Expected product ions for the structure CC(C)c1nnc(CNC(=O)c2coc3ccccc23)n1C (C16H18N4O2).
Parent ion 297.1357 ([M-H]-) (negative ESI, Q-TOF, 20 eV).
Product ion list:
- 117.035	100
- 297.136	93
- 254.130	11
- 179.093	3
CCS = 176.2
